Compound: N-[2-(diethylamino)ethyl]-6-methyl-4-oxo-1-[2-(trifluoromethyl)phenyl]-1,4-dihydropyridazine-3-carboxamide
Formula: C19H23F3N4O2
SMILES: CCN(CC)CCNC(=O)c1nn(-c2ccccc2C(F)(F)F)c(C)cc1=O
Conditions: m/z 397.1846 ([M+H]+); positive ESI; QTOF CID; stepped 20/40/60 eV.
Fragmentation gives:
397.1853 (100, C19H24F3N4O2+), 324.0956 (95, C15H13F3N3O2+), 281.0647 (18), 280.0694 (69, C13H9F3N3O+), 253.0586 (39, C12H8F3N2O+), 205.0575 (7, C11H7F2N2+), 186.0526 (4), 184.0372 (3), 145.0268 (2, C7H4F3+), 100.1124 (19, C6H14N+), 86.0964 (3, C5H12N+), 72.0808 (3, C4H10N+)
Ion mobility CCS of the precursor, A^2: 190.1
